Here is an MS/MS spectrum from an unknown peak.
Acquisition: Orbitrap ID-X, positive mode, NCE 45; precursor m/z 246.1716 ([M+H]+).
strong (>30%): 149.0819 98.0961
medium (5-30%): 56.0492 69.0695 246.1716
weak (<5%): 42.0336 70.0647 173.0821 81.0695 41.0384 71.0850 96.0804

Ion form [M+H]+; neutral M computed as 246.1716 - 1.0073 = 245.1643.
A 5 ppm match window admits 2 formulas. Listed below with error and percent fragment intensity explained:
C13H19N5 +1.1 ppm, 100%
C10H20FN5O -3.5 ppm, 54%
Taking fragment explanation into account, C13H19N5 ranks highest (+1.1 ppm; RDBE 7).
Identify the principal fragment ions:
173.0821 C9H9N4+, loss of C4H11N
149.0819 C7H9N4+, loss of C6H11N
98.0961 C6H12N+, loss of C7H8N4
70.0647 C4H8N+, loss of C9H12N4
69.0695 C5H9+, loss of C8H11N5
56.0492 C3H6N+, loss of C10H14N4
42.0336 C2H4N+, loss of C11H16N4
Best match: CC1CCNCC1N(C)c1ncnc2[nH]ccc12 [C13H19N5]
